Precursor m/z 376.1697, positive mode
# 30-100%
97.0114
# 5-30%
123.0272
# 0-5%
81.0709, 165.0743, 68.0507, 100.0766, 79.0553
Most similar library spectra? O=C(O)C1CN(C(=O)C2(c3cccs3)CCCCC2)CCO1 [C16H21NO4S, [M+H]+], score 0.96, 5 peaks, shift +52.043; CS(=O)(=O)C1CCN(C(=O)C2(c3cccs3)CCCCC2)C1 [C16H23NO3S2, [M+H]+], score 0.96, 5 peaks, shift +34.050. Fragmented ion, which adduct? [M+H]+. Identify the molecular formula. C19H25N3O3S. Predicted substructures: amide; methoxy; pyrrolidine; thiophene. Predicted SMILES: COC1CC(c2nnc(C)o2)N(C(=O)C2(c3cccs3)CCCCC2)C1. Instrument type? Bruker timsTOF Pro 2. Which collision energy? 60 eV. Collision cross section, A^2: 183.3.
